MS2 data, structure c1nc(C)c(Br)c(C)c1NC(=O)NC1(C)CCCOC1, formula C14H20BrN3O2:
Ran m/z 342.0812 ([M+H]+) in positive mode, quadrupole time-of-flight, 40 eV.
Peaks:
strong (>30%): 226.982
medium (5-30%): 122.084 148.063 201.003
weak (<5%): 99.080
Collision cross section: 172.4
